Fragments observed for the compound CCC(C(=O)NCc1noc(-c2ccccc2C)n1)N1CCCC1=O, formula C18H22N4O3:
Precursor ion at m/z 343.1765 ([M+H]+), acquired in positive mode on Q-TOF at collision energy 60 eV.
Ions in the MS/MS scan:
0-5%:
98.061 [C5H8NO+]
5-30%:
69.034 [C4H5O+] 98.097 [C6H12N+]
30-100%:
126.092 [C7H12NO+]
CCS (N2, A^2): 179.4
